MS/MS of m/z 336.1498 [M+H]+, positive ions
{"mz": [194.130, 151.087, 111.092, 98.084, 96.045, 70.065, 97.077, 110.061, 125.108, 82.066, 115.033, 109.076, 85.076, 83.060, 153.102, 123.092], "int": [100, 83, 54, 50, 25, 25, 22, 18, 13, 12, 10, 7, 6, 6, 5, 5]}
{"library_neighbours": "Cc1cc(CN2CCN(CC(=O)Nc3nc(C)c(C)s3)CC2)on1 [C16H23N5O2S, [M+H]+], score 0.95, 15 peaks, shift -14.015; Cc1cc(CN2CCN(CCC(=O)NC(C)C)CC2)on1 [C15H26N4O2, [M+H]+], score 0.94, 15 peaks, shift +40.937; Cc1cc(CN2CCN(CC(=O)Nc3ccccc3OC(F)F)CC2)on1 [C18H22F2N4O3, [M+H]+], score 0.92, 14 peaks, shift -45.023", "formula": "C15H21N5O2S", "smiles": "Cc1cc(CN2CCN(CC(=O)Nc3nc(C)cs3)CC2)on1", "instrument": "Bruker timsTOF Pro 2", "collision_energy": "40 eV", "ccs": "183.7"}
